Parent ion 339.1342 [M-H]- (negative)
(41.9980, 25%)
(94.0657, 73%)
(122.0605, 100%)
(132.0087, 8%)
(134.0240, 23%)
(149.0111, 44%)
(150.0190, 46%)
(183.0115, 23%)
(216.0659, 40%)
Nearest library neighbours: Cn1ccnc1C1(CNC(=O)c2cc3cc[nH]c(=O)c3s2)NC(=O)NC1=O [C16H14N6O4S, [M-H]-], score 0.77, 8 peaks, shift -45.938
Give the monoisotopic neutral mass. 340.1423
Formula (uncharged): C19H20N2O4
Note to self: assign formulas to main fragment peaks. 216.0659 C12H10NO3-, 150.0190 C7H4NO3-, 149.0111 C7H3NO3-, 134.0240 C7H4NO2-, 132.0087 C7H2NO2-, 122.0605 C7H8NO-, 94.0657 C6H8N-, 41.9980 CNO-
Any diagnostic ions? 41.9980 = cyanate
Anyone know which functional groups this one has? amide; benzene ring; pyridine
Structure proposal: CCc1cc(C(=O)Nc2ccc3c(c2)OC2(CCCC2)O3)cc(=O)[nH]1
MS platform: Orbitrap ID-X
Which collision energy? 60% (normalized)
